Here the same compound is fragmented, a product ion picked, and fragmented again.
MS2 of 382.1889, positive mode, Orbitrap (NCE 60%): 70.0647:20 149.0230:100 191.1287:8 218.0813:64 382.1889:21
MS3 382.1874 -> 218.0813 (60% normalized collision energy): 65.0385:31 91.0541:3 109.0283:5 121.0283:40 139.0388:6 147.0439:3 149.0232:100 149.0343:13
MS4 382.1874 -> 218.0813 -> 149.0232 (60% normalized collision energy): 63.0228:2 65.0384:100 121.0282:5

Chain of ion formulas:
C20H24N5O3+ -(C8H12N4)-> C12H12NO3+ -(C4H7N)-> C8H5O3+
By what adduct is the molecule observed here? [M+H]+
Chemical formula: C20H23N5O3
Give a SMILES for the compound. C1Oc2ccc(C(=O)N3CCN(C4=CC5=NC(CC)CN5C=N4)CC3)cc2O1
